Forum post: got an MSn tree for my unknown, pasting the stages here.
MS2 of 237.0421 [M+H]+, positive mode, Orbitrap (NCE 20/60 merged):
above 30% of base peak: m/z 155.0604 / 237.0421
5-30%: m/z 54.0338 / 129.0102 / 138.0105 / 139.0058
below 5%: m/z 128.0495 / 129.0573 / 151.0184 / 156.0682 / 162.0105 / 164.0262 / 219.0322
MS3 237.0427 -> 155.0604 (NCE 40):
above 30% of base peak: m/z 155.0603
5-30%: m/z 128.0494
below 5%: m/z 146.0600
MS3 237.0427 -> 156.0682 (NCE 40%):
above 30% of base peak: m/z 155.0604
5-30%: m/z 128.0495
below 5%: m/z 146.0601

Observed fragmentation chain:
C11H10ClN2O2+ -(CH3ClO2)-> C10H7N2+
C11H10ClN2O2+ -(CH2ClO2)-> C10H8N2+
- What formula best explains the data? C11H9ClN2O2
- Proposed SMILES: Cc1cn(-c2ccccc2Cl)nc1C(=O)O
